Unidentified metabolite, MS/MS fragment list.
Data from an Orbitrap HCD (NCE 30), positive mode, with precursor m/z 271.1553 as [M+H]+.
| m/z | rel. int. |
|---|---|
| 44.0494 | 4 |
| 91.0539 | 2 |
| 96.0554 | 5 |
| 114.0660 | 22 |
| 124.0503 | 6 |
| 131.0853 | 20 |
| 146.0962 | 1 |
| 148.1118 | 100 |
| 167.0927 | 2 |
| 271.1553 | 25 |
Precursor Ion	C15H19N4O+
Fragments	148.1118 C10H14N+, 131.0853 C10H11+, 124.0503 C5H6N3O+, 96.0554 C4H6N3+, 44.0494 C2H6N+
Formula	C15H18N4O
Rdbe	9
Smiles	Cc1nc(CC(=O)N2Cc3ccccc3CC2C)n[nH]1
